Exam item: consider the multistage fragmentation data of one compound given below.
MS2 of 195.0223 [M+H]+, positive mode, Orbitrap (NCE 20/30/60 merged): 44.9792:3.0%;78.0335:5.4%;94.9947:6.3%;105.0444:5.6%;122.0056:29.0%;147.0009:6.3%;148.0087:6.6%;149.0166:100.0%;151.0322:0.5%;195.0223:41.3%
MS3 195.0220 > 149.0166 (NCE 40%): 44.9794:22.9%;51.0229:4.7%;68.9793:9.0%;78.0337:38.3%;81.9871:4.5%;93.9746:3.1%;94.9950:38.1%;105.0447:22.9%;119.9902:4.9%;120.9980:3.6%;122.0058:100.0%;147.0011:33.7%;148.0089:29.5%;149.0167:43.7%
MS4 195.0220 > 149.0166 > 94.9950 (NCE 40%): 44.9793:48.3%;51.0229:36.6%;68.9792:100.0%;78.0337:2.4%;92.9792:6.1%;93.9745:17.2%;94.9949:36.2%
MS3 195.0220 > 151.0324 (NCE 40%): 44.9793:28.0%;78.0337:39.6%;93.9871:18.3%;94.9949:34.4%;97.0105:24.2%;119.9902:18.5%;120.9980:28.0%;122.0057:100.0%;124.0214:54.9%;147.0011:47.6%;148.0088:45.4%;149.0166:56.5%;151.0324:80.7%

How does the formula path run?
C8H7N2O2S+ -(CH2O2)-> C7H5N2S+ -(C2H2N2)-> C5H3S+
C8H7N2O2S+ -(CO2)-> C7H7N2S+
Question: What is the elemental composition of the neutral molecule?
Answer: C8H6N2O2S
Question: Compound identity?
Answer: 7-methylthieno[3,2-d]pyrimidine-4-carboxylic acid
Question: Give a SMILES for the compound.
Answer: Cc1csc2c(C(=O)O)ncnc12
